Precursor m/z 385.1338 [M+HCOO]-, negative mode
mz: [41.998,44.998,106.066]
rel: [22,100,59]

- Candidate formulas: C18H20N4OS (-0.5 ppm), C17H22ClFN2O2 (+0.6 ppm), C12H19F3N4O4 (-0.7 ppm), C13H15F3N8 (-4.6 ppm); 30 CHNOPSFCl formulas within 5 ppm
- Give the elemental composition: C18H20N4OS
- Deduce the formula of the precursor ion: C19H21N4O3S-
- Major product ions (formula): 106.066 C7H8N-, 41.998 CNO-
- Candidate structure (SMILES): Cc1ccccc1NC(=O)NCCc1nc(-c2cccs2)cn1C
- Which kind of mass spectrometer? Orbitrap ID-X
- CE: NCE 60%
